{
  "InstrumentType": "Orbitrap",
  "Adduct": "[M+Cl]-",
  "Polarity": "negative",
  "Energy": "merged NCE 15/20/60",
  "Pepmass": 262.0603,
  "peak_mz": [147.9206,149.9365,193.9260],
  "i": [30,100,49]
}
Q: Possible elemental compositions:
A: C9H19ClFNS (-0.8 ppm), C9H13N3O4 (+1.3 ppm), C7H15F2N3OS (+2.2 ppm), C6H14FN3O5 (-3.7 ppm), C10H9N7 (-4.6 ppm)
Q: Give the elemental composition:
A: C9H13N3O4
